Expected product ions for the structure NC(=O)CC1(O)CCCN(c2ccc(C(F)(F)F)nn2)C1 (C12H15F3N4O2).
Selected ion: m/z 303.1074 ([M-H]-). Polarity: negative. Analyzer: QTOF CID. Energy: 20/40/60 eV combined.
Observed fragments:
strong (>30%): 244.0702 [C10H9F3N3O-]
medium (5-30%): 201.0160 225.0655 [C11H8F3N2-]
weak (<5%): 108.0250 118.0302 148.0213 161.0344 162.0237 176.0511 201.0229 224.0603
CCS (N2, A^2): 163.7
